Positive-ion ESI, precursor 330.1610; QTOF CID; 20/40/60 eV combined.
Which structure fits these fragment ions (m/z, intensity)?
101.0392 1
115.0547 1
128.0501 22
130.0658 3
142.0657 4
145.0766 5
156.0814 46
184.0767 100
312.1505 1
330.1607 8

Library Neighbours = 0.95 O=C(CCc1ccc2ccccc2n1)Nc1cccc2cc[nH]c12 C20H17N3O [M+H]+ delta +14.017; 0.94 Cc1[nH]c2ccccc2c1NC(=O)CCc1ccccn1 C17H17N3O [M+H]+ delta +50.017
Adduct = [M+H]+
Formula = C21H19N3O
Groups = amide, benzene ring, pyridine, indole
Smiles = Cc1[nH]c2ccccc2c1NC(=O)CCc1ccc2ccccc2n1
Name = N-(2-methyl-1H-indol-3-yl)-3-(quinolin-2-yl)propanamide
